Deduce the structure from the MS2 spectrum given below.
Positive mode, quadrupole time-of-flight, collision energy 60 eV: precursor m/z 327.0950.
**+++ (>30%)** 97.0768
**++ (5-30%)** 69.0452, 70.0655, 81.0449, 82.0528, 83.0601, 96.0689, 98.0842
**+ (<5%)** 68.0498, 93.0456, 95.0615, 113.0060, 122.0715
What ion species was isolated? [M+H]+
exact_mass_neutral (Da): 326.0871
Can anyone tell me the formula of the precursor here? C13H19N4O2S2+
Q: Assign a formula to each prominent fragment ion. 98.0842 C5H10N2+; 97.0768 C5H9N2+; 96.0689 C5H8N2+; 82.0528 C4H6N2+; 69.0452 C3H5N2+
Any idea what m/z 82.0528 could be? C4H6N2+
Which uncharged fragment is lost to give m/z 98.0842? C8H9N2O2S2
So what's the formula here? C13H18N4O2S2
What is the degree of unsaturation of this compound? 7
Detected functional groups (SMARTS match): tertiary amine, sulfonamide, piperazine, thiophene, imidazole
What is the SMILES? Cc1ccc(S(=O)(=O)N2CCN(C)C(c3ncc[nH]3)C2)s1
What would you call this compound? 2-(1H-imidazol-2-yl)-1-methyl-4-[(5-methylthiophen-2-yl)sulfonyl]piperazine
